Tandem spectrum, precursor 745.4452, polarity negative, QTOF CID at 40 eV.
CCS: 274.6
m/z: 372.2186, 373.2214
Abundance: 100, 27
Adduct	[2M-H]-
Formula	C22H31NO4
Precursor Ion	C44H61N2O8-
Fragments	372.2186 C22H30NO4-
Rdbe	8
